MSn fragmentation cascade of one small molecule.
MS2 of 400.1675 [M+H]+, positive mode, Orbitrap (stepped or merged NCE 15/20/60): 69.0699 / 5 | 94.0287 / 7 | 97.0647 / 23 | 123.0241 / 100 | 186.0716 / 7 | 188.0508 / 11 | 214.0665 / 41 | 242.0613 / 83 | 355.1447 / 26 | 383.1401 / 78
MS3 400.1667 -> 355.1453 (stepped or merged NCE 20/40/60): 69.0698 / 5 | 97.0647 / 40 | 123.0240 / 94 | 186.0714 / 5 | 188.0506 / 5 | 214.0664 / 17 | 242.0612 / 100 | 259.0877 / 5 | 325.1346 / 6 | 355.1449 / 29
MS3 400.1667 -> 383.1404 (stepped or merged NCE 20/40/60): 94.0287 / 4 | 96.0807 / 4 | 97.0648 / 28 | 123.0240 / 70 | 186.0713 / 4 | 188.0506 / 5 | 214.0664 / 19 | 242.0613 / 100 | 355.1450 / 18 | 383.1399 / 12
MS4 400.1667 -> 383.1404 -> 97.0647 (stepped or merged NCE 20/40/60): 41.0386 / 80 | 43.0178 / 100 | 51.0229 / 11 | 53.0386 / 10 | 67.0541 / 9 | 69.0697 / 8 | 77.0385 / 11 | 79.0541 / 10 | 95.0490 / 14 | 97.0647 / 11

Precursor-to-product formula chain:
C21H23FN3O4+ -(CH3NO)-> C20H20FN2O3+
C21H23FN3O4+ -(H3N)-> C21H20FN2O4+ -(C15H11FN2O3)-> C6H9O+
Identify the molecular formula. C21H22FN3O4. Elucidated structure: NC(=O)C1(CNC(=O)c2cccc(NC(=O)c3ccc(F)cc3)c2)CCOCC1.
